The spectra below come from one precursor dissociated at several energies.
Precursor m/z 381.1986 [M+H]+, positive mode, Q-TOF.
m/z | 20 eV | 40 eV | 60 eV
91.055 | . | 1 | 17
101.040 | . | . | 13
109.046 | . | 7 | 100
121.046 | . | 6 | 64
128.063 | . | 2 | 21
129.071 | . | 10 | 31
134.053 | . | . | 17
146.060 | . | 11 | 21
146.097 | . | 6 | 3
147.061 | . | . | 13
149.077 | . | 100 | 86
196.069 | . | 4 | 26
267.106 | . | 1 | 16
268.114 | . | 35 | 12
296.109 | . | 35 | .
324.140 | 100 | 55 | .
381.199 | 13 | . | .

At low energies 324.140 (C20H19FNO2+) dominates the spectrum; 109.046 (C7H6F+) does so at high energies.
Q: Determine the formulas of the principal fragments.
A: 324.140 C20H19FNO2+, 296.109 C18H15FNO2+, 268.114 C17H15FNO+, 267.106 C17H14FNO+, 149.077 C10H10F+, 147.061 C10H8F+, 146.060 C9H8NO+, 134.053 C9H7F+
Q: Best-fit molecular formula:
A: C23H25FN2O2
Q: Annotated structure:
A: CN(Cc1ccc(C(=O)NC2CC2)cc1)C(=O)C1(c2cccc(F)c2)CCC1
